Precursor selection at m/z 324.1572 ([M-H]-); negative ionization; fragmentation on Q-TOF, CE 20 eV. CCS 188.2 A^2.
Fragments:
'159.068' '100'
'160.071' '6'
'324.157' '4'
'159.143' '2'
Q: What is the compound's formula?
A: C16H19N7O
Q: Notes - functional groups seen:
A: urea; pyridine; pyrazole
Q: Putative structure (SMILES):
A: n1(C)ncc(C(C)NC(=O)Nc2ccc(-n3cccn3)nc2)c1C
